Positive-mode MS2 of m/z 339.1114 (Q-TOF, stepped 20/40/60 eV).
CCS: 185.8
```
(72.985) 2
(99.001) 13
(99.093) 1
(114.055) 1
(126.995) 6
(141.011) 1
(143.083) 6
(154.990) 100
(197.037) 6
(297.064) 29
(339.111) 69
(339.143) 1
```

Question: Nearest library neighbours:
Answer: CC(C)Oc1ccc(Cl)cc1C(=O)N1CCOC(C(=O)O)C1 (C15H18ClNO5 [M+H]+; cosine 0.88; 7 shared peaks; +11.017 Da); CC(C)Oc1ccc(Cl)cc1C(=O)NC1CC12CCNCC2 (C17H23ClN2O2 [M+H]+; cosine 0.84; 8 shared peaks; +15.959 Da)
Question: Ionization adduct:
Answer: [M+H]+
Question: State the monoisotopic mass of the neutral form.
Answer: 338.1033
Question: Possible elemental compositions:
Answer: C16H19ClN2O4 (+2.3 ppm), C14H16ClFN6O (-5.0 ppm), C10H19F4N2O4P (+6.7 ppm); 82 CHNOPSFCl formulas within 10 ppm
Question: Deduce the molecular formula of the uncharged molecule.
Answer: C16H19ClN2O4
Question: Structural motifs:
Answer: amide, carbamate, benzene ring, aryl chloride
Question: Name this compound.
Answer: 2-[2-chloro-4-(propan-2-yloxy)benzoyl]-7-methyl-5-oxa-2,7-diazaspiro[3.4]octan-6-one
Question: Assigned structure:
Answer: CC(C)Oc1ccc(C(=O)N2CC3(CN(C)C(=O)O3)C2)c(Cl)c1
